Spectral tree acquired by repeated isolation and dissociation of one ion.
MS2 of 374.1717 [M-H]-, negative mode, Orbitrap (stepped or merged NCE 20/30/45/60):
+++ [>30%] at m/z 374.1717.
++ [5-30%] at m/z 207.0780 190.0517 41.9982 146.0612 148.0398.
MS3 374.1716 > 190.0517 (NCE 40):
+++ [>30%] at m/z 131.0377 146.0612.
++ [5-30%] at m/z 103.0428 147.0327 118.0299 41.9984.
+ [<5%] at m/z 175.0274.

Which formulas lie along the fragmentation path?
C19H24N3O5- -(C9H16N2O2)-> C10H8NO3-
{"formula": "C19H25N3O5", "smiles": "C1CC(NC(=O)CNC(=O)c2cccc(OC)c2)C(C2CCCO2)NC1=O"}
